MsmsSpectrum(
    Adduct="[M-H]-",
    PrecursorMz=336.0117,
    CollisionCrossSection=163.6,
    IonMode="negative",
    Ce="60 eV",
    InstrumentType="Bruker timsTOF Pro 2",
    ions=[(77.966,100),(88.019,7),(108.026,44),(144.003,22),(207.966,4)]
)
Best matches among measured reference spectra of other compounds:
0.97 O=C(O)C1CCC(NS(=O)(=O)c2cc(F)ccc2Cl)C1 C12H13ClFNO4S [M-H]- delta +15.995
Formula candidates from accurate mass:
C12H13ClFNO5S (+0.8 ppm), C7H17Cl2N5O2S2 (-3.3 ppm), C8H7Cl2F2N9 (+6.0 ppm), C8H4ClF4N9 (-7.3 ppm); 102 CHNOPSFCl formulas within 10 ppm
Which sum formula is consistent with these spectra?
C12H13ClFNO5S
Peak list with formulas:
207.966 C6H4ClFNO2S-; 88.019 C6H2N-; 77.966 NO2S-
Equivalents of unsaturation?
6
Resolved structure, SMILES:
O=C(O)CC1(NS(=O)(=O)c2cc(F)ccc2Cl)CCOC1
